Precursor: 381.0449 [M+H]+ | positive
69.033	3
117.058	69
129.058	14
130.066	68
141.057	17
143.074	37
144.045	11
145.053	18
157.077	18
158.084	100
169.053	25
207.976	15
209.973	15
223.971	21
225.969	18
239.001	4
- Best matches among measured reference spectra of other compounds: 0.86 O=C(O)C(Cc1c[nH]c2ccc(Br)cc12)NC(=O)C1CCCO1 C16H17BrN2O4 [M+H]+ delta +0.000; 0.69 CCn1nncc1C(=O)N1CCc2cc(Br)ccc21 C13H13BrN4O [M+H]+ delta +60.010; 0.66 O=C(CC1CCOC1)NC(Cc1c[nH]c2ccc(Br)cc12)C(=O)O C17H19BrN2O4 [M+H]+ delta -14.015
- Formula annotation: C16H17BrN2O4
- Identify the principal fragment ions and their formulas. 207.976 C9H7BrN+, 169.053 C11H7NO+, 158.084 C10H10N2+, 157.077 C10H9N2+, 143.074 C10H9N+, 141.057 C10H7N+, 130.066 C9H8N+, 117.058 C8H7N+
- what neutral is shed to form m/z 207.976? C7H11NO4
- Substructure-indicative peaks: 130.066 = indolylmethyl (quinolinium)
- Any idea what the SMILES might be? C(c1c[nH]c2ccc(Br)cc12)C(NC(=O)C1CCOC1)C(=O)O
- Instrument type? Bruker timsTOF Pro 2
- Which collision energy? 60 eV
- Collision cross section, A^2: 174.2
